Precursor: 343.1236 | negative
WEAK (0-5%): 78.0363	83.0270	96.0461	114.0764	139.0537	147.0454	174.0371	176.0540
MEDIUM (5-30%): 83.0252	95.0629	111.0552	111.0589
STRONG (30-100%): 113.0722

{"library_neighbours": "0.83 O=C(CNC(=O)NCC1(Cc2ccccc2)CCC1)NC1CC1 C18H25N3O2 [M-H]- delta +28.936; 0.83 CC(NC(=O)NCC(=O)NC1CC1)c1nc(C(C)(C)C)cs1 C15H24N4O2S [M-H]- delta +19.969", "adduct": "[M-H]-", "formula": "C17H20N4O2S", "precursor_ion": "C17H19N4O2S-", "smiles": "Cc1nc(-c2ccccc2)sc1CNC(=O)NCC(=O)NC1CC1", "instrument": "Bruker timsTOF Pro 2", "collision_energy": "40 eV", "ccs": "189.2"}
